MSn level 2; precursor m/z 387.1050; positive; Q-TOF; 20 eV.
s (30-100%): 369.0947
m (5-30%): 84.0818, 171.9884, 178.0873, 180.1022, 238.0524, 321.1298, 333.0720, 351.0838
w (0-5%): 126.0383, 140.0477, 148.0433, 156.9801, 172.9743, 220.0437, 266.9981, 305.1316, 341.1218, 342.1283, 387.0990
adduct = [M+H]+
formula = C16H22N2O5S2
groups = carboxylic acid, amide, sulfonamide, piperidine, thiophene
smiles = O=C(O)C1CC1C(=O)NCCc1ccc(S(=O)(=O)N2CCCCC2)s1
